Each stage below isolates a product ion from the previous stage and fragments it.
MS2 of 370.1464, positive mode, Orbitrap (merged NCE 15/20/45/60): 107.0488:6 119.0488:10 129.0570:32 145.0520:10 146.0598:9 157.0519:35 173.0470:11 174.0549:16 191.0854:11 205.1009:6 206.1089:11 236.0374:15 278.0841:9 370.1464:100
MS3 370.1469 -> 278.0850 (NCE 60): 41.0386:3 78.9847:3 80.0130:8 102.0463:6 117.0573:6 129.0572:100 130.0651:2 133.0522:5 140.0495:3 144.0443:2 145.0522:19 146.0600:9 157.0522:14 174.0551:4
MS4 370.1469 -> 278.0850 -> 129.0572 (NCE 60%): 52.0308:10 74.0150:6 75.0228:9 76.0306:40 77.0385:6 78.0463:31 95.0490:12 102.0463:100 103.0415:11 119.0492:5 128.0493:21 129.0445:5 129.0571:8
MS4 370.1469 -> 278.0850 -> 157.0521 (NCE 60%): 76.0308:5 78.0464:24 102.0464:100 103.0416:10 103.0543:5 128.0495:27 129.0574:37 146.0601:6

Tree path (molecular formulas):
C21H24NO3S+ -(C7H8)-> C14H16NO3S+
Question: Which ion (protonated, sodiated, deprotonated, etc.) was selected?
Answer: [M+H]+
Question: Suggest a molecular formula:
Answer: C21H23NO3S
Question: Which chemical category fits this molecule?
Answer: Phenylpropanoids and polyketides > Stilbenes
Question: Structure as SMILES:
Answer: CCCN1CC(c2ccc(S(C)(=O)=O)cc2)=C(c2ccc(C)cc2)C1=O
Question: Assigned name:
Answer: Imrecoxib
